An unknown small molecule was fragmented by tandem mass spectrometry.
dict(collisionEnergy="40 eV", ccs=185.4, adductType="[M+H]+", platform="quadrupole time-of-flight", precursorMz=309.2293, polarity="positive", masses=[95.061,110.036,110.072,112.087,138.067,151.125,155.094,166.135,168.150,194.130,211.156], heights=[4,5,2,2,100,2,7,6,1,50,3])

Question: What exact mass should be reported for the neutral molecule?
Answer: 308.2212
Question: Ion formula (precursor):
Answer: C16H29N4O2+
Question: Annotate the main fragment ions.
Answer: 194.130 C10H16N3O+, 166.135 C9H16N3+, 155.094 C6H11N4O+, 138.067 C6H8N3O+, 95.061 C5H7N2+
Question: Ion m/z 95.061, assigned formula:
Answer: C5H7N2+
Question: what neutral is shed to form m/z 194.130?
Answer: C6H13NO
Question: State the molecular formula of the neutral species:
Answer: C16H28N4O2
Question: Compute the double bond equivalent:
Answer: 5
Question: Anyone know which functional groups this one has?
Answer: urea, pyrazole
Question: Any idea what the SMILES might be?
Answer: n1(CC(C)C)ncc(NC(=O)NC2(C)CCOCC2)c1CC
